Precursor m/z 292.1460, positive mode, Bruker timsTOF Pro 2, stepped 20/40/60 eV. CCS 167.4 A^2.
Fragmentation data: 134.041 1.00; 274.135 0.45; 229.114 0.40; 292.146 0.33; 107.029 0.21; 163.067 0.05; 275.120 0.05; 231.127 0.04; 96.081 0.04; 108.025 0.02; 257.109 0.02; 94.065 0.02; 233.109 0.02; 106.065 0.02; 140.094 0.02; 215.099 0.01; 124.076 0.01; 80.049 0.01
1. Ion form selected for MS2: [M+H]+
2. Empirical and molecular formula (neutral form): C15H18FN3O2
3. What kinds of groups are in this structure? amide, alcohol, tertiary amine, nitrile, benzene ring, piperidine, aryl fluoride
4. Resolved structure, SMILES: c1(F)cc(C#N)ccc1CN1CCCC(O)(CC(N)=O)C1
5. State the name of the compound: 2-{1-[(4-cyano-2-fluorophenyl)methyl]-3-hydroxypiperidin-3-yl}acetamide
